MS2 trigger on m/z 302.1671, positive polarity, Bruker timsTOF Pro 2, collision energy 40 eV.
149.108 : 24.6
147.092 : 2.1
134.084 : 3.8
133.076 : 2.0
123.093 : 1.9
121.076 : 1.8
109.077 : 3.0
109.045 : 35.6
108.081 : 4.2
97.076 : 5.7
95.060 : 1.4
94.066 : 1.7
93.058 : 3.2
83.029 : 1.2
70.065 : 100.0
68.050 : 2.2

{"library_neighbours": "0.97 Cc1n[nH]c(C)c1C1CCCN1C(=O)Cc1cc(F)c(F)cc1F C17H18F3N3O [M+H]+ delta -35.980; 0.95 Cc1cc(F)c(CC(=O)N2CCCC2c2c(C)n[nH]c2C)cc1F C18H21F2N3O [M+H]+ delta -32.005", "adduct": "[M+H]+", "formula": "C17H20FN3O", "fragments": "149.108 C9H13N2+; 109.045 C7H6F+; 70.065 C4H8N+", "smiles": "Cc1n[nH]c(C)c1C1CCCN1C(=O)Cc1cccc(F)c1", "name": "1-[2-(3,5-dimethyl-1H-pyrazol-4-yl)pyrrolidin-1-yl]-2-(3-fluorophenyl)ethan-1-one"}
